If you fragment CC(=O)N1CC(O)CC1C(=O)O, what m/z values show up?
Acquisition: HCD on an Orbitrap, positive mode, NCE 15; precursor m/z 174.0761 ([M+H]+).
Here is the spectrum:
        No. Product m/z   Abundance
-----------------------------------
          1     128.071        1.00
          2      86.060        0.89
          3     132.066        0.74
          4     174.076        0.41
          5     156.066        0.17
          6      68.050        0.04
